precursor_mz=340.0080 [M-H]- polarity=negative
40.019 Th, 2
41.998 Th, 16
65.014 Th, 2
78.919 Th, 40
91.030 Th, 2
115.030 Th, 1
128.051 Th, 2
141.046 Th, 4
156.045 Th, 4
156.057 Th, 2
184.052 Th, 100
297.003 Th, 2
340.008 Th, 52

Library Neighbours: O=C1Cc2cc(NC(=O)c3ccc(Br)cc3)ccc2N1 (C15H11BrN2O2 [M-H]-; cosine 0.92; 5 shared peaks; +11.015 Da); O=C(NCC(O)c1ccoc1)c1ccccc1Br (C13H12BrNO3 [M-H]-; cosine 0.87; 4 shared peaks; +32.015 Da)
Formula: C16H12BrN3O
Fragments: 184.052 C10H6N3O-; 78.919 Br-; 41.998 CNO-
Smiles: O=C(Nc1ccc(-c2ccn[nH]2)cc1)c1ccc(Br)cc1
Instrument: Orbitrap ID-X, MSn scans merged into one pseudo-MS2
Collision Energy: stepped or merged NCE 20/40/45/60
